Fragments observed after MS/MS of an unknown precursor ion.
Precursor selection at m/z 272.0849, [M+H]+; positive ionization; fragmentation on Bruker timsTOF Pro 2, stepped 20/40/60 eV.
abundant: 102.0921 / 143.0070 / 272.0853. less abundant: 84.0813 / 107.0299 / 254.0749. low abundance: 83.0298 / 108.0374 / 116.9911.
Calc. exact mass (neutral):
271.0775
Give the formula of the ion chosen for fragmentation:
C13H16ClFNO2+
Major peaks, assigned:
254.0749 C13H14ClFNO+; 143.0070 C7H5ClF+; 108.0374 C7H5F+; 107.0299 C7H4F+; 102.0921 C5H12NO+; 84.0813 C5H10N+
Looking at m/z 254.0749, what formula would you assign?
C13H14ClFNO+
Detected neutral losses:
H2O (water) to 254.0749
Elemental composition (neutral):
C13H15ClFNO2
How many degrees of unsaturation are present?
6
Which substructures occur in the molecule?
amide; alcohol; benzene ring; pyrrolidine; aryl fluoride; aryl chloride
Structure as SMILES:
O=C(Cc1c(F)cccc1Cl)N1CCCC1CO
